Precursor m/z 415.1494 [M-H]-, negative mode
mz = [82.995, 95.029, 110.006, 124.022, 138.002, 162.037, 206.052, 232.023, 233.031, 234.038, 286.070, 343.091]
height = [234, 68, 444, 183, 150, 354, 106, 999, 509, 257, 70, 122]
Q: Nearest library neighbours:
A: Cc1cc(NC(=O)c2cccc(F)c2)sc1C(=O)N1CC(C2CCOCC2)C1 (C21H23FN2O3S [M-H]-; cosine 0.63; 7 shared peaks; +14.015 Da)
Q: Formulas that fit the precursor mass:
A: C21H27ClF2O4 (+0.2 ppm), C22H25FN2O3S (-0.8 ppm), C19H23F3N2O5 (+1.9 ppm), C20H24F4N2OS (+5.1 ppm); 168 CHNOPSFCl formulas within 10 ppm
Q: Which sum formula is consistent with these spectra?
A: C22H25FN2O3S
Q: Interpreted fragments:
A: 138.002 C6H4NOS-; 124.022 C6H6NS-; 110.006 C5H4NS-; 95.029 C6H4F-
Q: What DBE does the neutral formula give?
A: 11
Q: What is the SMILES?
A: c1(NC(=O)c2cccc(F)c2)cc(C)c(C(=O)N(C)C2C3CCOC3C2(C)C)s1
Q: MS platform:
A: Bruker timsTOF Pro 2
Q: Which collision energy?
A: 60 eV
Q: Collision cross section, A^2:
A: 206.8
